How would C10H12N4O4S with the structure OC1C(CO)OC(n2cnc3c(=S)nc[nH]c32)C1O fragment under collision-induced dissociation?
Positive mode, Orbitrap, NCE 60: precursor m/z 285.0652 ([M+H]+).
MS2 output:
ProductMz,INTENSITY
153.0231,1.000
119.0352,0.193
126.0121,0.085
137.0459,0.064
57.0334,0.026
92.0242,0.022
